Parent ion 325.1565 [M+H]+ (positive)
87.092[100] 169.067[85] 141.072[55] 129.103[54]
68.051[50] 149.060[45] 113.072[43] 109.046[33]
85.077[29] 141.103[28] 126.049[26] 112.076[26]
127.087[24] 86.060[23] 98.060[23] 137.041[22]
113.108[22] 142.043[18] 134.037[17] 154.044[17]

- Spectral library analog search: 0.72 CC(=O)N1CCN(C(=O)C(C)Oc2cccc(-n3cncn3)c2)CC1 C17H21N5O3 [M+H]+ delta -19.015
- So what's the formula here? C16H21FN2O4
- Which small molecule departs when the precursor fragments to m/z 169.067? C7H12N2O2
- Putative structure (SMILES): COc1ccc(OC(C)C(=O)N2CCN(C(C)=O)CC2)cc1F
- Instrument: Bruker timsTOF Pro 2
- Which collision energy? 40 eV
- Collision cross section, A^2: 176.0
